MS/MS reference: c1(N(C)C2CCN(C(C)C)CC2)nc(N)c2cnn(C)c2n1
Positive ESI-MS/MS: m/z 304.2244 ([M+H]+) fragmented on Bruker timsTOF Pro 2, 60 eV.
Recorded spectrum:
30-100% at m/z 84.0811 [C5H10N+],126.1280 [C8H16N+].
5-30% at m/z 82.0655 [C5H8N+],121.0516,123.0672,162.0781 [C7H8N5+],179.1054 [C7H11N6+].
0-5% at m/z 80.0495 [C5H6N+],148.0640 [C6H6N5+].
CCS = 170.7
